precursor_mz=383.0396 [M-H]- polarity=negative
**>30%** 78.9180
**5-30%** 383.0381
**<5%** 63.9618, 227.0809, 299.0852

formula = C19H17BrN2O2
precursor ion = C19H16BrN2O2-
smiles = c1c(NC(=O)c2ccccc2Br)cc2c3c1CCCN3C(=O)CC2
instrument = Orbitrap ID-X
collision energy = merged NCE 20/30/60
